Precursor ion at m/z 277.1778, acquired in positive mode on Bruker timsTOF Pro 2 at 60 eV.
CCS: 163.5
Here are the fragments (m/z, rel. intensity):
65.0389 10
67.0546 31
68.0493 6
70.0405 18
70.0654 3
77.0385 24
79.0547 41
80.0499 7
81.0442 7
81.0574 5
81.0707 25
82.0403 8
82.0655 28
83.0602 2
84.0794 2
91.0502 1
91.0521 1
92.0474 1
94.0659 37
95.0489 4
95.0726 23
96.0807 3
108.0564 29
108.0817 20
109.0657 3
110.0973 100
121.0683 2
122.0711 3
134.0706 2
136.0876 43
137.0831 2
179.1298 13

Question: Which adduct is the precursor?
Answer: [M+H]+
Question: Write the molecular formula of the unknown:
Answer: C13H20N6O
Question: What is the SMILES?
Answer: CCc1noc(CN2CCCC(Cn3cncn3)C2)n1
Question: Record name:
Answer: 1-[(3-ethyl-1,2,4-oxadiazol-5-yl)methyl]-3-[(1H-1,2,4-triazol-1-yl)methyl]piperidine
